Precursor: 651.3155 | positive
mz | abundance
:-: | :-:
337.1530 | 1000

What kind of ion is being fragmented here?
[2M+Na]+
Proposed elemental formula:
C18H22N2O3
Which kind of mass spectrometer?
Bruker timsTOF Pro 2
Collision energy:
20 eV
Collision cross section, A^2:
237.7
